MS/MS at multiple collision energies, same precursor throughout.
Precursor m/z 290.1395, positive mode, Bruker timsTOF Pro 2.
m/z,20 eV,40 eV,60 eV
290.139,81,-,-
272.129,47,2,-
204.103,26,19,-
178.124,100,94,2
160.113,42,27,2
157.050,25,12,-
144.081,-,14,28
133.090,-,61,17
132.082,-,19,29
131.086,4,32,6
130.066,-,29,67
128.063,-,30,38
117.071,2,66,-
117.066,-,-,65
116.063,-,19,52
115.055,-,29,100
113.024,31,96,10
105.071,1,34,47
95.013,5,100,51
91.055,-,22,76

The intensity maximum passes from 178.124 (C11H16NO+) at low energy to 115.055 (C9H7+) at high energy.
1. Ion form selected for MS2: [M+H]+
2. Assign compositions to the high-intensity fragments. 272.129 C16H18NO3+, 204.103 C12H14NO2+, 178.124 C11H16NO+, 160.113 C11H14N+, 157.050 C7H9O4+, 144.081 C10H10N+, 133.090 C9H11N+, 132.082 C9H10N+
3. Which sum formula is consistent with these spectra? C16H19NO4
4. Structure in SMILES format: Cc1ccccc1C1CN(C(=O)C2(C(=O)O)CC2)CCO1
